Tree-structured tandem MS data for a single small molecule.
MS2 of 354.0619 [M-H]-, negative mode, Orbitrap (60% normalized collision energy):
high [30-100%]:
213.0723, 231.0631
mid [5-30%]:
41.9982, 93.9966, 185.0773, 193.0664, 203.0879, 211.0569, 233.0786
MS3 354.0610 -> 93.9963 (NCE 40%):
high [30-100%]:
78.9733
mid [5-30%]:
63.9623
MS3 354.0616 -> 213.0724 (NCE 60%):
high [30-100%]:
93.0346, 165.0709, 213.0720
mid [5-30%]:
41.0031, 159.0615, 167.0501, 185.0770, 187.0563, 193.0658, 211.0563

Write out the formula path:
C16H14F2NO4S- -(C15H10F2O2)-> CH4NO2S-
C16H14F2NO4S- -(C2H4FNO3S)-> C14H10FO-
formula: C16H15F2NO4S
smiles: CC(C(=O)NS(C)(=O)=O)c1ccc(-c2ccc(O)c(F)c2)c(F)c1
